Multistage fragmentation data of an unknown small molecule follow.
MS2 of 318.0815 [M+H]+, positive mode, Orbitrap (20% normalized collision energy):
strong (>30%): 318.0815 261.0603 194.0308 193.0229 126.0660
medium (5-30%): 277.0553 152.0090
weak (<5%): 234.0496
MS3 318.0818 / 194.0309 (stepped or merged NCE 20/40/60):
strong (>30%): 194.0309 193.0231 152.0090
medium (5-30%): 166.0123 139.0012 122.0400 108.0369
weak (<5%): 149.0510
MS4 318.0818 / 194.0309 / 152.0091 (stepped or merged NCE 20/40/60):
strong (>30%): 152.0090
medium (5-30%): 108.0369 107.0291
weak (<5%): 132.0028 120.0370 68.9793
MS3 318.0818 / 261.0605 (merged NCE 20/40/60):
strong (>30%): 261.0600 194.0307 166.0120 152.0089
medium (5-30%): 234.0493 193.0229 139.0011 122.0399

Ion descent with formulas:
C14H13FN5OS+, minus C5H6N3O gives C9H7FN2S+, minus CH2N2 gives C8H5FS+
FORMULA	C14H12FN5OS
CLASS	Organoheterocyclic compounds > Azoles > Thiazoles
SMILES	N(N=C(C)c1nonc1C)c1nc(-c2ccc(F)cc2)cs1
NAME	N-[4-(4-Fluoro-phenyl)-3H-thiazol-2-ylidene]-N'-[1-(4-methyl-furazan-3-yl)-ethylidene]-hydrazine
